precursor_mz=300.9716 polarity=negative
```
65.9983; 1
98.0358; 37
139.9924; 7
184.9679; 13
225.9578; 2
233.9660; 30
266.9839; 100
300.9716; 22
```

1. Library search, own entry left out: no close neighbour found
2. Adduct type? [M-H]-
3. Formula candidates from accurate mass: C10HF3N2O6 (+0.7 ppm), C11H5F3N2OS2 (-2.2 ppm), C10H8Cl2N4OS (-2.4 ppm); 32 CHNOPSFCl formulas within 5 ppm
4. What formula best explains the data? C10H8Cl2N4OS
5. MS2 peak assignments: 233.9660 C7H6Cl2N3S-, 139.9924 C4H2N3OS-, 98.0358 C3H4N3O-
6. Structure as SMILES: N#CCC(=O)NNC(=S)Nc1ccc(Cl)c(Cl)c1
7. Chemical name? iKIX1
8. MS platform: Orbitrap ID-X
9. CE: NCE 15%
